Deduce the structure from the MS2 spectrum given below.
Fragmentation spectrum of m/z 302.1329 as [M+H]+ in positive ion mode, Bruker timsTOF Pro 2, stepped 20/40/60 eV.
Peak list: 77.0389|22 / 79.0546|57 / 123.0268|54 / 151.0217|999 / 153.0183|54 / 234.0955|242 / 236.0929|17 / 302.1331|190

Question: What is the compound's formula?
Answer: C16H19N3OS
Question: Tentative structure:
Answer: O=C(c1cc2c(s1)CCC2)N1CCCC(n2ccnc2)C1
Question: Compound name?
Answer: 1-{4H,5H,6H-cyclopenta[b]thiophene-2-carbonyl}-3-(1H-imidazol-1-yl)piperidine
